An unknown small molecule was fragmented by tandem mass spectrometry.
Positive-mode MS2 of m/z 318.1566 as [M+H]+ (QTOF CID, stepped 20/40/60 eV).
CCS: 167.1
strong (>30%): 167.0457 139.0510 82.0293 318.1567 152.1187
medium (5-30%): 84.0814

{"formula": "C15H19N5O3", "smiles": "Cn1c(=O)ccn(CC(=O)N2CCCC(n3cccn3)C2)c1=O"}
